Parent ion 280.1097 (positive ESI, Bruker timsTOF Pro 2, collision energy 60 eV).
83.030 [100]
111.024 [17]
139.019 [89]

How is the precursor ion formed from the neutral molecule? [M+H]+
MolecularFormula: C13H14FN3O3
Fragmentation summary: 139.019 C7H4FO2+, 111.024 C6H4FO+, 83.030 C5H4F+
Precursor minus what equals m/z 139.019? C6H11N3O
Best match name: 2-fluoro-6-hydroxy-N-[1-(5-methyl-1,2,4-oxadiazol-3-yl)propyl]benzamide
Resolved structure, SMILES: CCC(NC(=O)c1c(O)cccc1F)c1noc(C)n1
